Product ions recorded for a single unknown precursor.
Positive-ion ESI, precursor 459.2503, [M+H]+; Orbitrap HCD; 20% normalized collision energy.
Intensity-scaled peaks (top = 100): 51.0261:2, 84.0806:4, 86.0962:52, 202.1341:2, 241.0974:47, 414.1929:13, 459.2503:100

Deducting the [M+H]+ adduct from the precursor gives 459.2503 - 1.0073 = 458.2430 Da.
70 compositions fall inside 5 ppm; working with C26H30N6O2 (0.0 ppm; RDBE 15).
Fragment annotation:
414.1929 C24H24N5O2+, loss of dimethylamine or ethylamine (C2H7N)
241.0974 C14H13N2O2+, loss of C12H18N4
86.0962 C5H12N+, loss of C21H19N5O2
84.0806 C5H10N+, loss of C21H21N5O2
Matched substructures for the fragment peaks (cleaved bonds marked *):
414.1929 *CCCn1c(NC(=O)c2ccc3cc4n(c3c2)C(C)CCNC4=O)nc2ccccc21
241.0974 *C(=O)c1ccc2cc3n(c2c1)C(C)CCNC3=O
86.0962 *CCCN(C)C
84.0806 *CCCN(C)C
Verdict: CC1CCNC(=O)c2cc3ccc(C(=O)Nc4nc5ccccc5n4CCCN(C)C)cc3n21 (formula C26H30N6O2).
